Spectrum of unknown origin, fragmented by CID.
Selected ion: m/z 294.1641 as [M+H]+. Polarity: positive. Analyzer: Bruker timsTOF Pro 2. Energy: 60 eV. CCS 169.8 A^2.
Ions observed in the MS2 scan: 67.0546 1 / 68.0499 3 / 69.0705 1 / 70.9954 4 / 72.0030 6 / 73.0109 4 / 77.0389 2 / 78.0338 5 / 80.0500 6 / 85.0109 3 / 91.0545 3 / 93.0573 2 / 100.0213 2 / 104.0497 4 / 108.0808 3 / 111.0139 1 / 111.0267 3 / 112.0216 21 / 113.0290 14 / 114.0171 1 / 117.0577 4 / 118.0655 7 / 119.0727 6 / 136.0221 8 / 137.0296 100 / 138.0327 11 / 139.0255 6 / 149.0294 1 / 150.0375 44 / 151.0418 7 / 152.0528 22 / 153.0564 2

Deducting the [M+H]+ adduct from the precursor gives 294.1641 - 1.0073 = 293.1568 Da.
18 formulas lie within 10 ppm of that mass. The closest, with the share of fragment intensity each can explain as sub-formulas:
C12H24FN3O2S -1.7 ppm, 20%
C15H23N3OS +2.2 ppm, 86%
C13H28NO2PS -3.5 ppm, 19%
C8H20FN9S +7.4 ppm, 70%
Fragment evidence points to C15H23N3OS; deviation +2.2 ppm, 6 rings plus double bonds.
So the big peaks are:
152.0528 C8H10NS+, loss of C7H14N2O
150.0375 C8H8NS+, loss of C7H16N2O
137.0296 C7H7NS+, loss of C8H17N2O
136.0221 C7H6NS+, loss of C8H18N2O
113.0290 C5H7NS+, loss of C10H17N2O
112.0216 C5H6NS+, loss of C10H18N2O
80.0500 C5H6N+, loss of C10H18N2OS
Q: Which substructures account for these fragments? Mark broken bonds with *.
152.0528 *C(c1nc(C)cs1)C1CC1
150.0375 *C(c1nc(C)cs1)C1CC1
137.0296 *c1csc(C(*)C2CC2)n1
136.0221 *c1csc(C(*)C2CC2)n1
The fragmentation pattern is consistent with Cc1csc(C(NC(=O)N(C)CC2CCC2)C2CC2)n1, formula C15H23N3OS.
